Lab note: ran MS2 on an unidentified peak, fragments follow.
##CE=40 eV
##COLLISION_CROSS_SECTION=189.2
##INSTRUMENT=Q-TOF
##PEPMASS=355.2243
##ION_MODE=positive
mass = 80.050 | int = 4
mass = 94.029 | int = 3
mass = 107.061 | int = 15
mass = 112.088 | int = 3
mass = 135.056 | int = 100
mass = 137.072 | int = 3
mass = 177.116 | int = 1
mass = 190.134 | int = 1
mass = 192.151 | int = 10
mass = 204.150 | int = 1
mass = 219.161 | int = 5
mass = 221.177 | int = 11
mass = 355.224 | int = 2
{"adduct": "[M+H]+", "precursor_ion": "C19H27N6O+", "fragments": "221.177 C12H21N4+, 219.161 C12H19N4+, 192.151 C11H18N3+, 137.072 C7H9N2O+, 135.056 C7H7N2O+, 107.061 C6H7N2+, 80.050 C5H6N+", "formula": "C19H26N6O", "groups": "amide, pyrrolidine, pyrimidine", "smiles": "n1cc(C(=O)N2CC(c3nc(C(C)C)n[nH]3)C(C3CC3)C2)c(C)nc1C"}
